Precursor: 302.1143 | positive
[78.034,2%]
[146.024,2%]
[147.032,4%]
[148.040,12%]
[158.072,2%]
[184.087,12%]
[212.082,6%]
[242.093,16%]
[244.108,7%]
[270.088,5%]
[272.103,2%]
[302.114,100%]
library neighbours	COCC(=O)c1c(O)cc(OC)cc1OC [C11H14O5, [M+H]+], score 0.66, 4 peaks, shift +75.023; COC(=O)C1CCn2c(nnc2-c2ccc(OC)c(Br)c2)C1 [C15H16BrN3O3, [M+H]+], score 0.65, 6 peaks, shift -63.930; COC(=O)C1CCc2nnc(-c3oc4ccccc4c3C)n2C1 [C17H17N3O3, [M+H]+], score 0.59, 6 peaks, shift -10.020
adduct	[M+H]+
neutral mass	301.1063
candidate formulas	C15H15N3O4 (+2.5 ppm), C11H19F3NO3P (+5.2 ppm), C10H16ClN7O2 (+5.4 ppm), C15H18ClF2NO (+8.4 ppm); 38 CHNOPSFCl formulas within 10 ppm
formula	C15H15N3O4
precursor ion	C15H16N3O4+
groups	ester, methoxy, benzene ring
smiles	COC(=O)C1CCc2nnc(-c3ccc4c(c3)OCO4)n2C1
instrument	Bruker timsTOF Pro 2
collision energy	stepped 20/40/60 eV
ccs	166.2
